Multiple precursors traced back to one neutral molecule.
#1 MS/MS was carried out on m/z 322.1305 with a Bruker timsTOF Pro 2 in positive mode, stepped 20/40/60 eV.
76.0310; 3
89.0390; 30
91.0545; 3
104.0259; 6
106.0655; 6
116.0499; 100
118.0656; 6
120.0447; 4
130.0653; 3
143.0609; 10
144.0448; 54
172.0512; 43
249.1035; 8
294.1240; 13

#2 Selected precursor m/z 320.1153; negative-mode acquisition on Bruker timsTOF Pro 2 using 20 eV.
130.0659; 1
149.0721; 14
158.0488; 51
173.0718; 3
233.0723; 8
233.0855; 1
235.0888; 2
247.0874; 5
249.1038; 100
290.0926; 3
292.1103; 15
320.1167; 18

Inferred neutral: 321.1232 from 322.1305 as [M+H]+; 321.1226 from 320.1153 as [M-H]-
formula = C17H15N5O2
fragments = from the [M-H]- precursor, 233.0723 C15H9N2O-; 149.0721 C8H9N2O-
smiles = NC(=O)Cc1ccc(NC(=O)c2ccccc2-n2ccnn2)cc1
